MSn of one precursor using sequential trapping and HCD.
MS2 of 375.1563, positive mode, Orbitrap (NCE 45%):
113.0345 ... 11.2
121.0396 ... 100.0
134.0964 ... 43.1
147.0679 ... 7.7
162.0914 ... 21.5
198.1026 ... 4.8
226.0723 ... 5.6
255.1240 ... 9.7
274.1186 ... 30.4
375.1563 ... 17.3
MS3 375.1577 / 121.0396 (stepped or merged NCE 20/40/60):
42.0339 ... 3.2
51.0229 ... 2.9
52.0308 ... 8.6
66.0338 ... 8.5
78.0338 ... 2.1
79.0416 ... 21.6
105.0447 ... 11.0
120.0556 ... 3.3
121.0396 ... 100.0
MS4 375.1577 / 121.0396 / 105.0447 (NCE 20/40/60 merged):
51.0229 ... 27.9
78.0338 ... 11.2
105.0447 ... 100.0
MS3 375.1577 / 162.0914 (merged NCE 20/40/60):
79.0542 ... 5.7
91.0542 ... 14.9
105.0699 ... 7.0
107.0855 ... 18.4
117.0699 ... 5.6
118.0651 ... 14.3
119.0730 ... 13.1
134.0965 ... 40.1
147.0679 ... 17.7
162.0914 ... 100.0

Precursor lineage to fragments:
C20H19N6O2+, minus C10H7N5O gives C10H12NO+
What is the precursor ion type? [M+H]+. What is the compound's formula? C20H18N6O2. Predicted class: Anilides. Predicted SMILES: Cc1ccc(C)c(NC(=O)Cn2cnc(-c3noc(-c4ccncc4)n3)c2)c1.
